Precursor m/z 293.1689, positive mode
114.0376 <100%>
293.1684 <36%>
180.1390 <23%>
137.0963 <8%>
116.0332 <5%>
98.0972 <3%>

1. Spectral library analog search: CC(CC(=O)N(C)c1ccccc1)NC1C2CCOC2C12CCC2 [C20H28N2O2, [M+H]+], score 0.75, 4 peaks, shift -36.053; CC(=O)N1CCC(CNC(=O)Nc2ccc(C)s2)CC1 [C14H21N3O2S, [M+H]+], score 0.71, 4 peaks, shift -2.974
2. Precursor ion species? [M+H]+
3. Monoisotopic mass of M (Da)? 292.1609
4. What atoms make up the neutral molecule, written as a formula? C16H24N2OS
5. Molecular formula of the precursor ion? C16H25N2OS+
6. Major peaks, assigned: 180.1390 C11H18NO+, 137.0963 C9H13O+, 114.0376 C5H8NS+
7. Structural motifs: secondary amine, thiazole
8. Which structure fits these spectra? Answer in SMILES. Cc1nc(C)c(C(C)NC2C3CCOC3C23CCC3)s1
9. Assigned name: N-[1-(2,4-dimethyl-1,3-thiazol-5-yl)ethyl]-4-oxaspiro[bicyclo[3.2.0]heptane-6,1'-cyclobutan]-7-amine
10. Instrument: Bruker timsTOF Pro 2
11. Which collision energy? 20 eV
12. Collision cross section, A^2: 172.5
